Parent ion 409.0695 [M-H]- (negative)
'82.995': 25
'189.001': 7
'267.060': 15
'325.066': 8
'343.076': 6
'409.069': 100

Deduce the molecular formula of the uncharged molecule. C18H19FN2O4S2. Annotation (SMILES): COc1ccc(F)cc1S(=O)(=O)N1CC2CC1CC2NC(=O)c1cccs1. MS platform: Orbitrap ID-X. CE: NCE 20%.
